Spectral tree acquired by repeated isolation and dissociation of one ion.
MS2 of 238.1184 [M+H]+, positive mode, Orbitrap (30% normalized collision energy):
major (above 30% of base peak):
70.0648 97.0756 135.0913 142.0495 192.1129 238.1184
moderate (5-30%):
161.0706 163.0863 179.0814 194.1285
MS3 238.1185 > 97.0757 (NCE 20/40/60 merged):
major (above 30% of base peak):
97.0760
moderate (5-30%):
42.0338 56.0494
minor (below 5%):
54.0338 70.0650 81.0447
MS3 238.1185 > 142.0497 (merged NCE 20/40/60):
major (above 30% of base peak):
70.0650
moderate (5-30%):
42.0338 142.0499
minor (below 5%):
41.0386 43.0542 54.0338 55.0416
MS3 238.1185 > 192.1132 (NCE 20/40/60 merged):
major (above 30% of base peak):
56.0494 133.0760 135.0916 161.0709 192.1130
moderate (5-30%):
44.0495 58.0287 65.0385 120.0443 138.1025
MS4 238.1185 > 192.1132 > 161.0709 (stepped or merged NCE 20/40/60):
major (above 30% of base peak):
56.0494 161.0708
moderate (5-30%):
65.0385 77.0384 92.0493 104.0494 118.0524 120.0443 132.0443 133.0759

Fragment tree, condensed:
C11H16N3O3+ -(C6H7NO3)-> C5H9N2+
C11H16N3O3+ -(C5H8N2)-> C6H8NO3+
C11H16N3O3+ -(CH2O2)-> C10H14N3O+ -(CH5N)-> C9H9N2O+
Give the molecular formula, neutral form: C11H15N3O3. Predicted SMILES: Cc1c(C2C(C(=O)O)CC(=O)N2C)cnn1C. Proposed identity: 2-(1,5-dimethyl-1H-pyrazol-4-yl)-1-methyl-5-oxopyrrolidine-3-carboxylic acid.
